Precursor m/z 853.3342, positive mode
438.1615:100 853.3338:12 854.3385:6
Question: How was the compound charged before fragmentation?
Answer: [2M+Na]+
Question: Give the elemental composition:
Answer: C19H24F3N3O4
Question: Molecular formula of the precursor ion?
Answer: C38H48F6N6NaO8+
Question: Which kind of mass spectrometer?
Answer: Bruker timsTOF Pro 2
Question: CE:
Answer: 20 eV
Question: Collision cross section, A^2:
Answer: 280.0
